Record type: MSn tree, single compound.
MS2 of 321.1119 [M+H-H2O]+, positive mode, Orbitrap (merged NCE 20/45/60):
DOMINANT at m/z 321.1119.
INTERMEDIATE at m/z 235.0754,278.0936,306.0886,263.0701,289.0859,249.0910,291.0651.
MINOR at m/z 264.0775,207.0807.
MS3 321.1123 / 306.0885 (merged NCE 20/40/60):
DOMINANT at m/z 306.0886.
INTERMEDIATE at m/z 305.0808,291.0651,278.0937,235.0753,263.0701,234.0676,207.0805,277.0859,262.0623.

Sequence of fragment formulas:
C20H17O4+, minus CH3 gives C19H14O4+
formula: C20H18O5
smiles: COc1ccc2oc(C(O)c3c(C)oc4ccc(OC)cc34)cc2c1
